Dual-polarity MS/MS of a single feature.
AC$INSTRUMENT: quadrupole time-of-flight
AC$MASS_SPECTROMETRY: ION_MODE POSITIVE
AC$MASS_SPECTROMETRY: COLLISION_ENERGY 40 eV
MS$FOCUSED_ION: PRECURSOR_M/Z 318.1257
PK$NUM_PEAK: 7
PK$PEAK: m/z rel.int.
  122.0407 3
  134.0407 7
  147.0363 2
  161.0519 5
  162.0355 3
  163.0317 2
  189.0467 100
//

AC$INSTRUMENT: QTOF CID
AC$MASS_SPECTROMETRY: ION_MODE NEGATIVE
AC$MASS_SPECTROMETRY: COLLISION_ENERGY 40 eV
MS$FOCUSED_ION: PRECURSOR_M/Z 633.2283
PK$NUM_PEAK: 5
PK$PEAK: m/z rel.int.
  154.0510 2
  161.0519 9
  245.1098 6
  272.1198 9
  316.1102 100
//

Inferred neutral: 317.1184 from 318.1257 as [M+H]+, 317.1178 from 633.2283 as [2M-H]-
{"formula": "C16H16FN3O3", "fragments": "from the [2M-H]- precursor, 316.1102 C16H15FN3O3-; 161.0519 C9H6FN2-", "smiles": "O=C(NC(CC1CC1)C(=O)O)c1cnn(-c2ccc(F)cc2)c1"}
